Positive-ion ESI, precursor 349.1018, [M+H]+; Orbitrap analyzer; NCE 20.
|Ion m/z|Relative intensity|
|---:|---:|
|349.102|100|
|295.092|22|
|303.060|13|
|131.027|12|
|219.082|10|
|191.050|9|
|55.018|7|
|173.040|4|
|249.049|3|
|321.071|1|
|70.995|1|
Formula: C17H17FN2O3S. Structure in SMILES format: CCOC(=O)C1=C(C)N=C2SCCC(=O)N2C1c1cccc(F)c1.
